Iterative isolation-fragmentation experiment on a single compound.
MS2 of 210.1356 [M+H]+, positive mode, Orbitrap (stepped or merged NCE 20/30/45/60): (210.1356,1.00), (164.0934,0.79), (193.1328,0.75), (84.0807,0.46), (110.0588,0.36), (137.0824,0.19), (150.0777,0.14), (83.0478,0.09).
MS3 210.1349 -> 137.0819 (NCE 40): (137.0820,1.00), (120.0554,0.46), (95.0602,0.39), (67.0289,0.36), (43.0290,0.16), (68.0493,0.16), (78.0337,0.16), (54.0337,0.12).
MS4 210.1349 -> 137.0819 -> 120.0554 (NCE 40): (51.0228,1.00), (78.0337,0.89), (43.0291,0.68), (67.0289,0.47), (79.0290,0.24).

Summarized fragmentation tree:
C9H16N5O+ -(C3H7NO)-> C6H9N4+ -(H3N)-> C6H6N3+
What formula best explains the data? C9H15N5O
Which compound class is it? Amines
Proper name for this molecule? minoxidil
Please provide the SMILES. c1(N2CCCCC2)cc(N)n(O)c(=N)n1
